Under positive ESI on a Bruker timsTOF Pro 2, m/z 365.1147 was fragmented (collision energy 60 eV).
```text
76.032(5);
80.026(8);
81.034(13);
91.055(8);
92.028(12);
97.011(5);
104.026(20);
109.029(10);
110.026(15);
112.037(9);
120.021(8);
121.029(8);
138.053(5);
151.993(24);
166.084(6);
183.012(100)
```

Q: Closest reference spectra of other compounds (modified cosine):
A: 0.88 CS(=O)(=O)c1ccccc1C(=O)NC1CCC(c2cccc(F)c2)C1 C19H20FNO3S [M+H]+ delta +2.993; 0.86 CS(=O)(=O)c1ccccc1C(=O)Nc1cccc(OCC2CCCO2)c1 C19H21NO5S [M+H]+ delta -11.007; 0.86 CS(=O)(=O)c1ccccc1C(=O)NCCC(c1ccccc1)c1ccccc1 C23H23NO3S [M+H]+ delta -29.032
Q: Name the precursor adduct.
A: [M+H]+
Q: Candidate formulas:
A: C17H17FN2O6 (+1.0 ppm), C15H19F3N2O3S (+1.6 ppm), C12H24Cl2F2N4S (+2.0 ppm), C11H22ClFN2O8 (+7.0 ppm), C14H25N2O3PS2 (+8.2 ppm); 127 CHNOPSFCl formulas within 10 ppm
Q: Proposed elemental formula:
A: C15H19F3N2O3S
Q: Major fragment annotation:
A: 183.012 C8H7O3S+, 166.084 C7H11F3N+, 151.993 C7H4O2S+, 138.053 C5H7F3N+, 112.037 C3H5F3N+, 104.026 C7H4O+
Q: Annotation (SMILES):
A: CS(=O)(=O)c1ccccc1C(=O)NC1CCN(CC(F)(F)F)CC1
Q: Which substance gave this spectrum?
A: 2-methanesulfonyl-N-[1-(2,2,2-trifluoroethyl)piperidin-4-yl]benzamide
